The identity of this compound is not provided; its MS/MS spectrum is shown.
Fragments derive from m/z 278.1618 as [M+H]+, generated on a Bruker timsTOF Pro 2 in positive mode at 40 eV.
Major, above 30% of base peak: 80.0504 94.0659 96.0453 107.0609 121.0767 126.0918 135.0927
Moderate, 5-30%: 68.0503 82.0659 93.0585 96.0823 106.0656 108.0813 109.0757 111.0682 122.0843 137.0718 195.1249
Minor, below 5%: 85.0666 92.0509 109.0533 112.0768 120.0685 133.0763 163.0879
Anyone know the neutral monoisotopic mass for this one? 277.1539
Precursor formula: C13H20N5O2+
Base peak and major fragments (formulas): 135.0927 C8H11N2+; 121.0767 C7H9N2+; 107.0609 C6H7N2+; 96.0453 C5H6NO+; 94.0659 C6H8N+
What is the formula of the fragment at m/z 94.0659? C6H8N+
Interpret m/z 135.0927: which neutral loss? C5H9N3O2
Based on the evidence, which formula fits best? C13H19N5O2
Number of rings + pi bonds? 7
What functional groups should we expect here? methoxy, tertiary amine, pyrrolidine
Compound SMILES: COC1CN(Cc2cc(C)no2)CC1c1cn(C)nn1
